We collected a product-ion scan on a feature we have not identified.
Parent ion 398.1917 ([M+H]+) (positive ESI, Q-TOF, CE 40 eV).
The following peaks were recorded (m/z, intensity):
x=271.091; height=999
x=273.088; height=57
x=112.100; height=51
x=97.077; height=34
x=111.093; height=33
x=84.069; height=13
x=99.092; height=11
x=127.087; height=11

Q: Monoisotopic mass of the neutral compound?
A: 397.1835
Q: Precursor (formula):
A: C19H29FN3O3S+
Q: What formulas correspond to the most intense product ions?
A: 271.091 C12H16FN2O2S+; 112.100 C6H12N2+; 111.093 C6H11N2+; 97.077 C5H9N2+
Q: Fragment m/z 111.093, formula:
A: C6H11N2+
Q: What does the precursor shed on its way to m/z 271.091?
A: C7H13NO
Q: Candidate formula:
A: C19H28FN3O3S
Q: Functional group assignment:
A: amide; tertiary amine; sulfonamide; benzene ring; piperazine; aryl fluoride
Q: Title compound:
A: N-cyclohexyl-2-[4-(2-fluorobenzenesulfonyl)piperazin-1-yl]propanamide
Q: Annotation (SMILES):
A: C1CCC(NC(=O)C(C)N2CCN(S(=O)(=O)c3ccccc3F)CC2)CC1
